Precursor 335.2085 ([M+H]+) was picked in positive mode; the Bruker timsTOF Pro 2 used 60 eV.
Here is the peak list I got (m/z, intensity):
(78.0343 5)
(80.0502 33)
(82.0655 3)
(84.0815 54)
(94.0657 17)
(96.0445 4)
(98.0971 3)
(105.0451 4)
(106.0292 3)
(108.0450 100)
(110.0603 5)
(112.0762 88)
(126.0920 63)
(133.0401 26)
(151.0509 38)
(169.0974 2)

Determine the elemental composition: C17H26N4O3
Structure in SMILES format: CNC(=O)C1CCN(C(=O)NCc2ccc(OC(C)C)nc2)CC1
